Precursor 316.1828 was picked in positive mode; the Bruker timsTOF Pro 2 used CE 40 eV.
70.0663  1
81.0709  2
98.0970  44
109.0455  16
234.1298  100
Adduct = [M+H]+
Neutral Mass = 315.1747
Formula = C18H22FN3O
Fragments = 234.1298 C14H17FNO+, 109.0455 C7H6F+, 98.0970 C6H12N+
Name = 2-(3-fluorophenyl)-1-{2-[(4-methyl-1H-pyrazol-1-yl)methyl]piperidin-1-yl}ethan-1-one
Smiles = C1(Cn2cc(C)cn2)CCCCN1C(=O)Cc1cccc(F)c1
